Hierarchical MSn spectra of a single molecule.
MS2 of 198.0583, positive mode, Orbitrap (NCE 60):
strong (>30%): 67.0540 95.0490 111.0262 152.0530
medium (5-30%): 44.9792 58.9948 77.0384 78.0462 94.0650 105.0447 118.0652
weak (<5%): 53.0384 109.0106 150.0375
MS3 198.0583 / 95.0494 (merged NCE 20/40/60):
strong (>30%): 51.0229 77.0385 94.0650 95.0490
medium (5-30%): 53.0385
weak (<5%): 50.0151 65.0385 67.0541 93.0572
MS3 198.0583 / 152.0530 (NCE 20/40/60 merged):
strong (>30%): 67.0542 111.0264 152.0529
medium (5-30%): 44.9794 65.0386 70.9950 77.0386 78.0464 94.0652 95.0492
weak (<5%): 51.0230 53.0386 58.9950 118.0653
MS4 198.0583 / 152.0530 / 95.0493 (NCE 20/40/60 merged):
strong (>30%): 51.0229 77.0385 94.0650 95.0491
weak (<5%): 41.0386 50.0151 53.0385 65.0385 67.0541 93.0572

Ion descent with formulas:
C9H12NO2S+, minus CH2O2 gives C8H10NS+
- The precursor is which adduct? [M+H]+
- Neutral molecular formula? C9H11NO2S
- What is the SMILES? Cc1nc2c(s1)CCCC2C(=O)O
